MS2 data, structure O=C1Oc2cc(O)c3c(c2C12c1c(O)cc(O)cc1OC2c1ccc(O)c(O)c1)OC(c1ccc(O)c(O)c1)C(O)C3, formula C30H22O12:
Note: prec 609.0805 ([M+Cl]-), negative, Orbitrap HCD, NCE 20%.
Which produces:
283.023 / 35 | 285.039 / 17 | 447.071 / 87 | 573.102 / 100 C30H21O12-
